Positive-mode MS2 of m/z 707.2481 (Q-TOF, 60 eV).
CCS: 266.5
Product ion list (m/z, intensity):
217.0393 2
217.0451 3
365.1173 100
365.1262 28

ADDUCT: [2M+Na]+
FORMULA: C18H16F2N4O
NAME: N-[(4,5-dimethyl-4H-1,2,4-triazol-3-yl)methyl]-3,4'-difluoro-[1,1'-biphenyl]-4-carboxamide
SMILES: Cc1nnc(CNC(=O)c2ccc(-c3ccc(F)cc3)cc2F)n1C
